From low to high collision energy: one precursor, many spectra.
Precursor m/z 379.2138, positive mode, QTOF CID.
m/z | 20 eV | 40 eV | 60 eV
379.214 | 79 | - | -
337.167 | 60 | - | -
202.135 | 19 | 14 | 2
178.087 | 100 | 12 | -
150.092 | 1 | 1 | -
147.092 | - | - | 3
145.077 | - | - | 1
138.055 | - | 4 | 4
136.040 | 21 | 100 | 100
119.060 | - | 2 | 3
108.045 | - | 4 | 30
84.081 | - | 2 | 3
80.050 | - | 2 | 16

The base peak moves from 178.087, C10H12NO2+, at the lowest energy to 136.040, C7H6NO2+, at the highest.
1. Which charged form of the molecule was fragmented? [M+H]+
2. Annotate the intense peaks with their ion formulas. 337.167 C19H21N4O2+, 202.135 C12H16N3+, 178.087 C10H12NO2+, 136.040 C7H6NO2+, 108.045 C6H6NO+, 80.050 C5H6N+
3. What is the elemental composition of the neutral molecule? C22H26N4O2
4. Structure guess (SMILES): Cc1ccc(C(=O)N2CCC(c3c[nH]c4ncccc34)CC2)c(OCCC)n1
